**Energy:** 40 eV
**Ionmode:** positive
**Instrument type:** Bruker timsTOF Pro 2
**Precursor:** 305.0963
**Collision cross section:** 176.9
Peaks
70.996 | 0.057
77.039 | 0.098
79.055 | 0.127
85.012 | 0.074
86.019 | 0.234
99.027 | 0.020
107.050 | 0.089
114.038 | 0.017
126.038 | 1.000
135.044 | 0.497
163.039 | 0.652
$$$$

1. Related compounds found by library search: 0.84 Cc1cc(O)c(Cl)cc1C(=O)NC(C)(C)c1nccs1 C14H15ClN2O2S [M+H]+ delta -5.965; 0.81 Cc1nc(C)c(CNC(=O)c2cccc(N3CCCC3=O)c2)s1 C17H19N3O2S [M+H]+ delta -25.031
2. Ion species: [M+H]+
3. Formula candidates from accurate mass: C10H11F3N6O2 (-1.8 ppm), C12H23ClF2S2 (-2.5 ppm), C15H16N2O3S (+2.8 ppm), C13H18FO5P (+4.7 ppm), C9H16ClF3N4O2 (-7.8 ppm); 59 CHNOPSFCl formulas within 10 ppm
4. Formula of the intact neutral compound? C15H16N2O3S
5. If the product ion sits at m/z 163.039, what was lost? C6H10N2S
6. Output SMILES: c1(C)nc(CNC(=O)c2cc(C)cc(C(=O)O)c2)sc1C
